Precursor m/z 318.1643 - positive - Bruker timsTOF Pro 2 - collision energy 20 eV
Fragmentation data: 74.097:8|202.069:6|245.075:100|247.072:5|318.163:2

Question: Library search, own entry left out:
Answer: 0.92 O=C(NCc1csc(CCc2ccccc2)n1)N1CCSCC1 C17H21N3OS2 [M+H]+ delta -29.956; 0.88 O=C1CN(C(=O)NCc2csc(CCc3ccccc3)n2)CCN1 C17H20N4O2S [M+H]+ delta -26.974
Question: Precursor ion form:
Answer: [M+H]+
Question: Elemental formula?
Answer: C17H23N3OS
Question: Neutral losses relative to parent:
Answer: C4H11N (diethylamine) to 245.075
Question: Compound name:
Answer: 3,3-diethyl-1-[2-(5-methyl-4-phenyl-1,3-thiazol-2-yl)ethyl]urea
Question: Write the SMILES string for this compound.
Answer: CCN(CC)C(=O)NCCc1nc(-c2ccccc2)c(C)s1
